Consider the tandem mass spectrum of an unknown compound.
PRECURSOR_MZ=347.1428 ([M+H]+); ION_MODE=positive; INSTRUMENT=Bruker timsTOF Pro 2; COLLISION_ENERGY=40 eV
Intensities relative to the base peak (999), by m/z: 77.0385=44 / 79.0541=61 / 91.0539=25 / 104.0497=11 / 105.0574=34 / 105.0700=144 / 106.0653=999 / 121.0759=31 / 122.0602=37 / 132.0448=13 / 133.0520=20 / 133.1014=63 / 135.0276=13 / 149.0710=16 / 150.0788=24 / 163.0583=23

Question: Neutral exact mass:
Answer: 346.1351
Question: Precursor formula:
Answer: C18H23N2O3S+
Question: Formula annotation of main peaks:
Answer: 133.1014 C10H13+, 106.0653 C7H8N+, 105.0700 C8H9+
Question: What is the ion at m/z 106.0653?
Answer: C7H8N+
Question: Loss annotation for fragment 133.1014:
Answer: C8H10N2O3S
Question: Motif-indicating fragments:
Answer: 91.0539 = benzyl/tropylium, 77.0385 = phenyl
Question: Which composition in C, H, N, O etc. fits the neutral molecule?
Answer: C18H22N2O3S
Question: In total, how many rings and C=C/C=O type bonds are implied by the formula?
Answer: 9
Question: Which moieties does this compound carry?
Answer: amide; aniline nitrogen; sulfonamide; benzene ring
Question: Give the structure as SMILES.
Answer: CCc1cccc(CC)c1S(=O)(=O)Nc1ccc(CC(N)=O)cc1
Question: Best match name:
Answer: 2-[4-(2,6-diethylbenzenesulfonamido)phenyl]acetamide
